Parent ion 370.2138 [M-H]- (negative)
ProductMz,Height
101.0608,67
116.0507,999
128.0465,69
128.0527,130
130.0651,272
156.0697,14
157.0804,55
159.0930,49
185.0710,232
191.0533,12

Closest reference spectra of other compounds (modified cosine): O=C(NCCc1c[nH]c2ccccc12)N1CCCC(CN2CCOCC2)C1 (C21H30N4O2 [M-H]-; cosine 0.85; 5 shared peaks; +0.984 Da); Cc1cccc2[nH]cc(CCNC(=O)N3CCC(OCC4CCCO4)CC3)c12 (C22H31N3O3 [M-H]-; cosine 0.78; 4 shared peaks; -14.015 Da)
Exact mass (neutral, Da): 371.2209
Composition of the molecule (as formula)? C21H29N3O3
Annotate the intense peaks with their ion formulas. 185.0710 C11H9N2O-, 159.0930 C10H11N2-, 130.0651 C9H8N-, 116.0507 C8H6N-, 101.0608 C5H9O2-
Tentative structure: O=C(NCCc1c[nH]c2ccccc12)N1CCC(OCC2CCCO2)CC1
Name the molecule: N-[2-(1H-indol-3-yl)ethyl]-4-[(oxolan-2-yl)methoxy]piperidine-1-carboxamide
Instrument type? Bruker timsTOF Pro 2
CE: 60 eV
CCS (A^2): 188.6
